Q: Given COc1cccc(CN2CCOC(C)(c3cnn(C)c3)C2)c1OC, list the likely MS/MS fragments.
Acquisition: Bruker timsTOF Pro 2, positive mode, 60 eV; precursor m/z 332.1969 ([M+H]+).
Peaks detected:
65.0392 4 C5H5+
77.0390 7 C6H5+
91.0550 55 C7H7+
135.0450 90 C8H7O2+
136.0527 100
CCS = 174.2
